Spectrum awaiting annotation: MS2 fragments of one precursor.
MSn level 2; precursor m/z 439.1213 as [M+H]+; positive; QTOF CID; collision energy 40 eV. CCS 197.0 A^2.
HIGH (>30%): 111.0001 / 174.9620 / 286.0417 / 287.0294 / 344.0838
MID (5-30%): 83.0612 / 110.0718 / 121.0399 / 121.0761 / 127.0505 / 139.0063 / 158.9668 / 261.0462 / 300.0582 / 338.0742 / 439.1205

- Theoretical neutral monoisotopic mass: 438.1129
- Annotated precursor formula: C19H24ClN4O4S+
- Fragment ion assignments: 344.0838 C14H19ClN3O3S+, 174.9620 C6H4ClO2S+, 111.0001 C6H4Cl+
- Which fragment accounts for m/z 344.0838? C14H19ClN3O3S+
- Anyone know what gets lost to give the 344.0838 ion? C5H5NO
- Top-ranked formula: C19H23ClN4O4S
- how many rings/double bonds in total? 10
- Anyone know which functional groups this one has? methoxy; sulfonamide; urea; benzene ring; pyridine; piperazine; aryl chloride
- Inferred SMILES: COCCN(C(=O)N1CCN(S(=O)(=O)c2ccccc2Cl)CC1)c1ccncc1
